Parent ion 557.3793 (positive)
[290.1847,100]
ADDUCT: [2M+Na]+
NEUTRAL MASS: 267.1947
FORMULA: C14H25N3O2
FRAGMENTS: 290.1847 C14H25N3NaO2+
INSTRUMENT: Bruker timsTOF Pro 2
COLLISION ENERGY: 20 eV
CCS: 247.2
